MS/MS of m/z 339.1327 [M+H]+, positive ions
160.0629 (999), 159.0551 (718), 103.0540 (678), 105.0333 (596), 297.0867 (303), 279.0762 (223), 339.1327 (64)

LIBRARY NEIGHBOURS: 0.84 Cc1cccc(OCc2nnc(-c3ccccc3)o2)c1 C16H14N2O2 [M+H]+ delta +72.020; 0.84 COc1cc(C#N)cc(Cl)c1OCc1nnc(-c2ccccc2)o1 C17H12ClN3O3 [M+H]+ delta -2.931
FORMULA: C19H18N2O4
FRAGMENTS: 297.0867 C16H13N2O4+, 279.0762 C16H11N2O3+, 160.0629 C9H8N2O+, 159.0551 C9H7N2O+, 105.0333 C7H5O+, 103.0540 C8H7+
DIAGNOSTIC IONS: 105.0333 = benzoyl
SMILES: CCCOC(=O)c1ccc(OCc2nnc(-c3ccccc3)o2)cc1
INSTRUMENT: Orbitrap ID-X
COLLISION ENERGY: NCE 30
